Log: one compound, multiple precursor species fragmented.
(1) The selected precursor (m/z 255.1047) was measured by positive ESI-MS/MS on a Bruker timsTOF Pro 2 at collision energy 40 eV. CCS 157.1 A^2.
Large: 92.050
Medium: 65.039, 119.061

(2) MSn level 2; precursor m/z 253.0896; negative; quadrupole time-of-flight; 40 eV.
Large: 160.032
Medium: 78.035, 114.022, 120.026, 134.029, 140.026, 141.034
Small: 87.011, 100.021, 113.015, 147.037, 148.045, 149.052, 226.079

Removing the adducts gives 254.0974 from 255.1047 as [M+H]+, 254.0969 from 253.0896 as [M-H]-.
formula	C14H11FN4
fragments	from the [M-H]- precursor, 160.032 C8H3FN3-, 149.052 C8H6FN2-, 141.034 C8H3N3-, 140.026 C8H2N3-, 78.035 C5H4N-
smiles	Fc1cccc2c(NCc3cccnc3)ncnc12
name	8-fluoro-N-[(pyridin-3-yl)methyl]quinazolin-4-amine
